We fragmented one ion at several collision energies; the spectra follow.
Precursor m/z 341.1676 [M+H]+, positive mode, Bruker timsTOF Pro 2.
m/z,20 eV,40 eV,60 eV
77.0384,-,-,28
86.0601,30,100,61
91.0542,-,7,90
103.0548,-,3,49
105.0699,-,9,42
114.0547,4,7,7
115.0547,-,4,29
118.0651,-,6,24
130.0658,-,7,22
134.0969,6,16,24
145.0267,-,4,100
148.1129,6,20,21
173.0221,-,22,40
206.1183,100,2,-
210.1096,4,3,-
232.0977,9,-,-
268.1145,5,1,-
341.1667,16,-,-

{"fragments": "145.0267 C9H5O2+, 134.0969 C9H12N+, 130.0658 C6H9FNO+, 118.0651 C8H8N+, 115.0547 C9H7+, 105.0699 C8H9+, 103.0548 C8H7+, 91.0542 C7H7+", "formula": "C17H22F2N2O3", "smiles": "C1(=O)COC(C(=O)NCCC(C)(F)F)C(c2ccccc2)N1CC", "name": "(2S,3R)-N-(3,3-difluorobutyl)-4-ethyl-5-oxo-3-phenylmorpholine-2-carboxamide"}
